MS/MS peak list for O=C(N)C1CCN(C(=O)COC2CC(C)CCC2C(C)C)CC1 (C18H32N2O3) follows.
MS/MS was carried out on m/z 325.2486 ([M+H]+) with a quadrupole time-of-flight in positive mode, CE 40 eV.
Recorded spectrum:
SHORT [up to 5%]: 82.0658 [C5H8N+] / 96.0820 [C6H10N+] / 127.0862 [C6H11N2O+] / 141.1024 [C7H13N2O+] / 171.0784 | MEDIUM [5 to 30%]: 83.0866 [C6H11+] / 84.0807 [C5H10N+] / 97.1018 [C7H13+] / 112.0765 [C6H10NO+] / 187.1082 [C8H15N2O3+] | TALL [over 30%]: 142.0861 [C7H12NO2+] / 170.0808 [C8H12NO3+]
